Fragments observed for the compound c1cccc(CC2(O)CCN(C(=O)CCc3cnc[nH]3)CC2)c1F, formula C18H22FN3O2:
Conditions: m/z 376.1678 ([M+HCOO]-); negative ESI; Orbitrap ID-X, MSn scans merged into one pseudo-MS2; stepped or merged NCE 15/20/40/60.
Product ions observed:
strong (>30%): 138.0672 330.1620 120.0567 44.9977 220.1087
medium (5-30%): 121.0407 109.0459 58.0297 41.9984 40.0191 41.0031
weak (<5%): 188.1081
